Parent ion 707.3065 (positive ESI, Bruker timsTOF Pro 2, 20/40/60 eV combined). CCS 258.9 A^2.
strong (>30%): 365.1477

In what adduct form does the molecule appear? [2M+Na]+. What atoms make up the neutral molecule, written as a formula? C19H22N2O4. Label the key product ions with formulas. 365.1477 C19H22N2NaO4+.
